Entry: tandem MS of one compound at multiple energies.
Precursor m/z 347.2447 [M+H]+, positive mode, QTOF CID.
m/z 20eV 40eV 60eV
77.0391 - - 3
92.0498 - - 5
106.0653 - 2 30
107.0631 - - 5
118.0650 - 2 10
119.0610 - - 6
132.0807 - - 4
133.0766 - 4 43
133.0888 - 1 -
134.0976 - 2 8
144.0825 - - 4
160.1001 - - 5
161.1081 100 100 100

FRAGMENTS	161.1081 C10H13N2+, 133.0766 C8H9N2+, 106.0653 C7H8N+
FORMULA	C19H30N4O2
SMILES	C1CN(Cc2ccc(N3CCCC3)nc2)CC(O)(CC(=O)N(C)C)C1
